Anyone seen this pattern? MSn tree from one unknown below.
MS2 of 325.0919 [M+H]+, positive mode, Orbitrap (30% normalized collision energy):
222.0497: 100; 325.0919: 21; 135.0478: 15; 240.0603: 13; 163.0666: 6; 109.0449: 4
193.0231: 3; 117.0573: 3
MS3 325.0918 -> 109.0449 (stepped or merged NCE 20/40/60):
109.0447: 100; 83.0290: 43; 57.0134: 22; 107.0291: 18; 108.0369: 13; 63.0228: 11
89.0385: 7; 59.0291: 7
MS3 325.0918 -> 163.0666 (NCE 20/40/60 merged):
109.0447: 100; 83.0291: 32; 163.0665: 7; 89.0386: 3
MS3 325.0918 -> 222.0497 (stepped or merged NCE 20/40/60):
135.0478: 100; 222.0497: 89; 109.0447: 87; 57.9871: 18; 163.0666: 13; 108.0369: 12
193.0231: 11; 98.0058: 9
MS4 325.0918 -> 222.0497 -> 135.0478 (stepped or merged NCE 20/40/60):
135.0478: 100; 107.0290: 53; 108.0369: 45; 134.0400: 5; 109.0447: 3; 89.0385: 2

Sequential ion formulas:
C17H14FN4S+ -(C10H8N4S)-> C7H6F+
C17H14FN4S+ -(C7H5N)-> C10H9FN3S+
{"formula": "C17H13FN4S", "smiles": "Fc1ccc(Cc2nc3n(n2)N=C(c2ccccc2)CS3)cc1"}
